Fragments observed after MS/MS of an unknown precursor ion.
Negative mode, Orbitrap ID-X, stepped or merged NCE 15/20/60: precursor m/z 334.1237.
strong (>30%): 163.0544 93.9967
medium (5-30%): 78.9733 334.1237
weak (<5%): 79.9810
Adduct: [M-H]-
Neutral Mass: 335.1304
Precursor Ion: C16H20N3O3S-
Formula: C16H21N3O3S
Rdbe: 8
Smiles: NS(=O)(=O)CC1CCCN1C(=O)NC1C2Cc3ccccc3C21
